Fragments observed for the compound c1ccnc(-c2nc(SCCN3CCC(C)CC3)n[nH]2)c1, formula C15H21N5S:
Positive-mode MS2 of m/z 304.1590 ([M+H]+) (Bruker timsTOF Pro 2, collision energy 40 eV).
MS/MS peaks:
strong (>30%): 126.1285 [C8H16N+]
medium (5-30%): 84.0811 [C5H10N+] 105.0453 205.0541 [C9H9N4S+]
weak (<5%): 69.0703 [C5H9+]
Collision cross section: 168.9
